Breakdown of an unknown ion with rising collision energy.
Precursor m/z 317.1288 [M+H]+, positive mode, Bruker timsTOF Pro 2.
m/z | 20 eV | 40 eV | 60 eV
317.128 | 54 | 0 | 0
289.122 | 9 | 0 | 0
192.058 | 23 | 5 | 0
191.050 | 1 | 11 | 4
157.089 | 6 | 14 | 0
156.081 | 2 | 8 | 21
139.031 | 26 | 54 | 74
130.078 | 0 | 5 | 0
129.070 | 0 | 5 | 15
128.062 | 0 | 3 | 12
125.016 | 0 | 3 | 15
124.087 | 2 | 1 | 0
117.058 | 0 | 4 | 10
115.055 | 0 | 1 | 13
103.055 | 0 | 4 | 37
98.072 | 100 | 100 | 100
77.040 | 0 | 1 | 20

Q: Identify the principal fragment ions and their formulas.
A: 139.031 C8H8Cl+, 125.016 C7H6Cl+, 103.055 C8H7+, 98.072 C4H8N3+, 77.040 C6H5+
Q: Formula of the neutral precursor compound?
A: C15H17ClN6
Q: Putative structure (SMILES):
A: Cc1nc(C)n(Cc2cn(Cc3ccc(Cl)cc3C)nn2)n1
